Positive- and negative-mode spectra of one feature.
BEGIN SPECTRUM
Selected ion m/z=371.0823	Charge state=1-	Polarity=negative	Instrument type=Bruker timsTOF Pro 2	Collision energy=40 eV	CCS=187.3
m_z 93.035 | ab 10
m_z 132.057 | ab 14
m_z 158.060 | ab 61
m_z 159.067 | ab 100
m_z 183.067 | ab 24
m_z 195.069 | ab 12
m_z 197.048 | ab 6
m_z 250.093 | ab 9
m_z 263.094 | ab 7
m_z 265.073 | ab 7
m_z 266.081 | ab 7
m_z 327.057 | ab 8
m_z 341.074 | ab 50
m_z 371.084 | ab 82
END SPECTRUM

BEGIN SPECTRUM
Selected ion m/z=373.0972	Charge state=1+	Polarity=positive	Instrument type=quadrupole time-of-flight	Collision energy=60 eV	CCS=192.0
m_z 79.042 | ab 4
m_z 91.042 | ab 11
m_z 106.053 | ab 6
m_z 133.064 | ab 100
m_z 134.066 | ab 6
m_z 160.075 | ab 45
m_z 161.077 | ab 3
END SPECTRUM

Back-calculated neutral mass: 372.0896 from 371.0823 as [M-H]-, 372.0899 from 373.0972 as [M+H]+.
MolecularFormula: C17H16N4O4S. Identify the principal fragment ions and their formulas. from the [M+H]+ precursor, 133.064 C9H9O+; 91.042 C6H5N+. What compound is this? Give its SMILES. c1(NS(=O)(=O)c2ccc3c(c2)OCCCO3)cccc(-n2cnnc2)c1.
